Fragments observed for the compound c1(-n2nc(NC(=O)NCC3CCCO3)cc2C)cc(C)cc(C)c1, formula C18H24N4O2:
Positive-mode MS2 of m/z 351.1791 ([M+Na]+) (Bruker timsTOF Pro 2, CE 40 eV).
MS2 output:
S (> 30 %) | 224.116
M (5–30 %) | 124.076 251.094 351.186 289.089 105.070 117.070
CCS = 194.5
